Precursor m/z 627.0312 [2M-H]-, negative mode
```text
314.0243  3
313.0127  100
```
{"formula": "C12H11FN2O3S2", "instrument": "Bruker timsTOF Pro 2", "collision_energy": "20 eV", "ccs": "227.7"}
